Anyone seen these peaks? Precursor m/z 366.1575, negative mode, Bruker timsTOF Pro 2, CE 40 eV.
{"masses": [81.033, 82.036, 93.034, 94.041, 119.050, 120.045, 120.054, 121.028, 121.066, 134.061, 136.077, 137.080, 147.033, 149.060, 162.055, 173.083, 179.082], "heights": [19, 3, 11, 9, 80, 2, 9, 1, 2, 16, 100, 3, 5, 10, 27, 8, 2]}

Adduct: [M-H]-
Formula: C19H21N5O3
Rdbe: 12
Smiles: CC(CO)(NC(=O)Nc1ccn(Cc2ccccn2)n1)c1cccc(O)c1
